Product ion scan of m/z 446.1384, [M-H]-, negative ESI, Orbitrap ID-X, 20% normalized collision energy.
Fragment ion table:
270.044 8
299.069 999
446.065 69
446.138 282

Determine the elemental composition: C24H22ClN5O2. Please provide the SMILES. CCc1ccc(NC(=O)N2CCc3nc4cc(-c5ccccc5Cl)[nH]n4c(=O)c3C2)cc1.
